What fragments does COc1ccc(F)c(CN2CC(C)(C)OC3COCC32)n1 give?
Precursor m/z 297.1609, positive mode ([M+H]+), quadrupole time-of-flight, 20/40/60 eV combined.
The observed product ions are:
77.0393 37
83.0298 21
97.0328 119 C5H4FN+
97.0455 21
110.0405 28 C6H5FN+
112.0562 30 C6H7FN+
125.0277 84 C6H4FNO+
140.0512 283 C7H7FNO+
156.1023 25 C8H14NO2+
157.1100 57 C8H15NO2+
170.1182 170 C9H16NO2+
297.1626 999 C15H22FN2O3+
CCS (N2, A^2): 164.9
